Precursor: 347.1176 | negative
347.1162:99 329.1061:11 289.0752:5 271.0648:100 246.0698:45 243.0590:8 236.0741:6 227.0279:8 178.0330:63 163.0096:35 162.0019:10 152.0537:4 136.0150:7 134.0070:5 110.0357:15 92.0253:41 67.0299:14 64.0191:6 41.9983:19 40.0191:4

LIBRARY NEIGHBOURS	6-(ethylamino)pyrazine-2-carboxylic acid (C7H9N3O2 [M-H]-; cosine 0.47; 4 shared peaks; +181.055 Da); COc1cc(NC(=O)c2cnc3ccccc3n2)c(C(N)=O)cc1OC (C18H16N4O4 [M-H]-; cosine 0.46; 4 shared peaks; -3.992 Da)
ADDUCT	[M-H]-
FORMULA	C16H20N4O3S
SMILES	s1c(NC(=O)c2ccn[nH]2)c(C(N)=O)c2c1C(C)(C)OC(C)(C)C2
INSTRUMENT	Orbitrap ID-X, MSn scans merged into one pseudo-MS2
COLLISION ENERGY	stepped or merged NCE 20/40/45/60
